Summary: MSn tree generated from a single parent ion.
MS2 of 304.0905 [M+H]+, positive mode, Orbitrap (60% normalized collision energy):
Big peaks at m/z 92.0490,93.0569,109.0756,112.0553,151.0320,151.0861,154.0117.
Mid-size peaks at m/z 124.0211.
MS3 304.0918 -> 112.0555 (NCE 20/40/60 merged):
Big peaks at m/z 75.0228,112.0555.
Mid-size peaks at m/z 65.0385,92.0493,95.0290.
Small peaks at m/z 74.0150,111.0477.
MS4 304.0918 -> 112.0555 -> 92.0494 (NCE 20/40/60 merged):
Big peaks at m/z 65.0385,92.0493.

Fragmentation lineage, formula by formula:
C15H15FN3OS+ -(C9H8N2OS)-> C6H7FN+ -(FH)-> C6H6N+
{"formula": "C15H14FN3OS", "smiles": "CC(=O)Nc1ccc(NC(=S)Nc2ccc(F)cc2)cc1"}
